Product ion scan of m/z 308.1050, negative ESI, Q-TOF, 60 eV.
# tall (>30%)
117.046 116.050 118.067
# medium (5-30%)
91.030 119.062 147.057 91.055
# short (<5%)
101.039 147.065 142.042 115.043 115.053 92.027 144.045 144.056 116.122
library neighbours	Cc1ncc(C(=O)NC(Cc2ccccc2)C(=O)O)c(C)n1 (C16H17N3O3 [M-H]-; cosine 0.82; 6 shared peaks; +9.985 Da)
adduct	[M-H]-
neutral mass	309.1113
formula	C17H15N3O3
fragments	147.057 C8H7N2O-; 142.042 C8H4N3-; 119.062 C7H7N2-; 118.067 C8H8N-; 117.046 C7H5N2-; 116.050 C8H6N-; 101.039 C8H5-; 91.055 C7H7-
smiles	C(c1ccccc1)C(NC(=O)c1ccc2nccn2c1)C(=O)O
name	(2R)-2-({imidazo[1,2-a]pyridin-6-yl}formamido)-3-phenylpropanoic acid
